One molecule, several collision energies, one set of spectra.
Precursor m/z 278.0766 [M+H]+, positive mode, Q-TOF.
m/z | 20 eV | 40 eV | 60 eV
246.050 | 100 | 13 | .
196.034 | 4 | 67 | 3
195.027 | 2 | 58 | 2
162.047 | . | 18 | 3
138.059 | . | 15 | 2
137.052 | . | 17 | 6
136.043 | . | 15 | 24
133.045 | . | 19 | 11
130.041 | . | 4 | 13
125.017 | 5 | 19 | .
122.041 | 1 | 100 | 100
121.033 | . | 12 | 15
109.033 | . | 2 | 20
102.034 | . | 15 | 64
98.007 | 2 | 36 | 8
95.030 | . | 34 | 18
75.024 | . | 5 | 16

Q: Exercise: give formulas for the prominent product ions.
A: 246.050 C12H9FN3S+; 196.034 C8H7FN3S+; 162.047 C8H5FN3+; 95.030 C6H4F+
Q: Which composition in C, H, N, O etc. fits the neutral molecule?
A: C13H12FN3OS
Q: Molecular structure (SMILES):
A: COCC#CCSc1nnc(-c2ccccc2F)[nH]1
